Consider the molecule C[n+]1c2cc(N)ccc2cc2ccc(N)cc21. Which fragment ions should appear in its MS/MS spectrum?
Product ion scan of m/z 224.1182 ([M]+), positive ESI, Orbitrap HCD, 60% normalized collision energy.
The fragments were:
- S > 30 %: 182.084, 209.095 [C13H11N3+]
- M 5–30 %: 207.092 [C14H11N2+], 224.118 [C14H14N3+]
- W ≤ 5 %: 181.076, 193.076 [C13H9N2+], 195.092 [C13H11N2+]
